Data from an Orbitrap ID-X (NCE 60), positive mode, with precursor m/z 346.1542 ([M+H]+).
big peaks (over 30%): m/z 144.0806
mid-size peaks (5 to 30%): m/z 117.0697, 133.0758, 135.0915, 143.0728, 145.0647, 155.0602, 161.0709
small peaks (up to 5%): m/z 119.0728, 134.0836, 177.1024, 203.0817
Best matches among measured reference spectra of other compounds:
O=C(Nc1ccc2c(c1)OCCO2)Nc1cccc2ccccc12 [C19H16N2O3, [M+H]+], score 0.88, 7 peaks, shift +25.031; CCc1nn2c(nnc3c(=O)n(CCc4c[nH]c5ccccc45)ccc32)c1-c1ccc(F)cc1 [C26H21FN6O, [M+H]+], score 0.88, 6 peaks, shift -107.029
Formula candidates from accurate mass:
C13H23N5O4S (-0.4 ppm), C21H19N3O2 (-2.3 ppm), C19H18F3N3 (+4.8 ppm); 28 CHNOPSFCl formulas within 5 ppm
Predicted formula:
C21H19N3O2
Main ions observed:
177.1024 C10H13N2O+; 161.0709 C9H9N2O+; 155.0602 C10H7N2+; 145.0647 C10H9O+; 144.0806 C10H10N+; 143.0728 C10H9N+; 135.0915 C8H11N2+; 133.0758 C8H9N2+
How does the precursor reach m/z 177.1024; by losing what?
C11H7NO
Key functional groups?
amide, urea, benzene ring
Translate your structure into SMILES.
CC(=O)N1CCc2cc(NC(=O)Nc3cccc4ccccc34)ccc21
